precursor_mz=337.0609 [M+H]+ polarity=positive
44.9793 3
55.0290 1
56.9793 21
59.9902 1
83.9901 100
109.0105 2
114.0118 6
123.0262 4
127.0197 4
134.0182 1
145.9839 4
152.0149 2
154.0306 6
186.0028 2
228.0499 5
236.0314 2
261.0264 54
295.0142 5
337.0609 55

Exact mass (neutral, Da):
336.0537
Predicted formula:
C14H16N4S3
Which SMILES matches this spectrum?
c1cccc(SCc2nn3c(CSC(C)C)nnc3s2)c1
MS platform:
Orbitrap ID-X, MSn scans merged into one pseudo-MS2
Which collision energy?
NCE 20/30/40/60 merged
